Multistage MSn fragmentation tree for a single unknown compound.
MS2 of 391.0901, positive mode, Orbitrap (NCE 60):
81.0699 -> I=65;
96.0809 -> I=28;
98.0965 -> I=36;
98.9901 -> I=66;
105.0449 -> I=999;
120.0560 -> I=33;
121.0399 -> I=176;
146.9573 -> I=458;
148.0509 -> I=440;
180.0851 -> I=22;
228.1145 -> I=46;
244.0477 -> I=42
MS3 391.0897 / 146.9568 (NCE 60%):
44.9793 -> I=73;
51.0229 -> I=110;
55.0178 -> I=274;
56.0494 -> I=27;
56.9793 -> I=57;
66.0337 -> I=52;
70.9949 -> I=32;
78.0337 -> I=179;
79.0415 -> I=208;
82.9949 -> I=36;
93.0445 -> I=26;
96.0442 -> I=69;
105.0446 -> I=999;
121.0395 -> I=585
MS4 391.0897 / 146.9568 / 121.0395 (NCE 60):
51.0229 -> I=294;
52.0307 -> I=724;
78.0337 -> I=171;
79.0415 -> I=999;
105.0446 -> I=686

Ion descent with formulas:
C17H19N4O3S2+, minus C13H16N4O gives C4H3O2S2+
ADDUCT	[M+H]+
FORMULA	C17H18N4O3S2
SMILES	O=S(=O)(NC1(c2nc(-c3cccnc3)no2)CCCCC1)c1cccs1
